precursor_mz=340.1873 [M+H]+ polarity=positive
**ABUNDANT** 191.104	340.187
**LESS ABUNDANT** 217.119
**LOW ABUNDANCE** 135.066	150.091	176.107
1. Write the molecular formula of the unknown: C17H21N7O
2. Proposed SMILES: c1cccc(OC)c1N1CCN(c2ncnc3c2nnn3CC)CC1
3. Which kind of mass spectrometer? Orbitrap ID-X
4. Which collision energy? NCE 20
